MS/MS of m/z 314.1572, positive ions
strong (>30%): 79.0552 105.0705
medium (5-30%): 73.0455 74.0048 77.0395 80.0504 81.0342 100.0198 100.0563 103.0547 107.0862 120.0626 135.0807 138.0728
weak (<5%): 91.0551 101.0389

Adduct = [M+H]+
Candidate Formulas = C16H21F2NO3 (+3.1 ppm), C16H24FNO2S (-4.0 ppm), C11H22ClF2N5O (+5.8 ppm), C19H20FNO2 (+6.8 ppm), C11H19F4N5O (-8.5 ppm); 28 CHNOPSFCl formulas within 10 ppm
Formula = C16H21F2NO3
Fragments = 120.0626 C5H8F2N+; 105.0705 C5H10FO+; 103.0547 C8H7+; 100.0563 C5H7FN+; 100.0198 C4H3FNO+
Smiles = C1(F)(F)CC(CO)N(C(=O)CCOc2cccc(C)c2C)C1
Name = 1-[4,4-difluoro-2-(hydroxymethyl)pyrrolidin-1-yl]-3-(2,3-dimethylphenoxy)propan-1-one
Instrument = Bruker timsTOF Pro 2
Collision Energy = 60 eV
Ccs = 170.1
